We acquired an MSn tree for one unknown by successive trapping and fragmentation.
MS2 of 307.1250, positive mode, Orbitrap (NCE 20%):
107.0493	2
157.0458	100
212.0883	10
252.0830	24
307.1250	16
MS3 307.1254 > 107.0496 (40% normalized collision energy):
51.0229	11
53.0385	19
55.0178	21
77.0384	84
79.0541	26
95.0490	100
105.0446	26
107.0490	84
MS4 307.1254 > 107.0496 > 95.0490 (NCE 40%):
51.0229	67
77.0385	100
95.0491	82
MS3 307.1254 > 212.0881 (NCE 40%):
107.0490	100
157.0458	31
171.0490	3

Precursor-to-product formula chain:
C16H17F2N2O2+ -(C9H10F2N2O)-> C7H7O+ -(C)-> C6H7O+
C16H17F2N2O2+ -(C5H5NO)-> C11H12F2NO+
ADDUCT: [M+H]+
FORMULA: C16H16F2N2O2
SMILES: FC(F)Oc1ccc(CN2CC(Oc3ccncc3)C2)cc1
